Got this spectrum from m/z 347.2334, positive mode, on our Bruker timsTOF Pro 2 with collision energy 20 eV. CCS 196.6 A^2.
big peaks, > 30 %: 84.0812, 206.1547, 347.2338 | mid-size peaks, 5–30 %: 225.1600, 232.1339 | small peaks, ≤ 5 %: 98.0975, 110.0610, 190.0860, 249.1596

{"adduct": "[M+H]+", "formula": "C20H30N2O3", "smiles": "Cc1ccc(C)c(OC2CCN(C(=O)NC3CCC(O)CC3)CC2)c1"}
